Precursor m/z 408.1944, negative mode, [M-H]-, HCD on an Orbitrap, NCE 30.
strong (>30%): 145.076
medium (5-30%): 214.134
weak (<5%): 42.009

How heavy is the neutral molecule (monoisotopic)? 409.2026. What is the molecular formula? C21H24FN7O. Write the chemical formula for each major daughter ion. 145.076 C9H9N2-. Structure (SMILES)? CCc1cccc(-n2nnnc2N2CCN(C(=O)Nc3ccc(C)c(F)c3)CC2)c1. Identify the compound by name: 4-[1-(3-ETHYLPHENYL)-1H-1,2,3,4-TETRAZOL-5-YL]-N-(3-FLUORO-4-METHYLPHENYL)PIPERAZINE-1-CARBOXAMIDE.
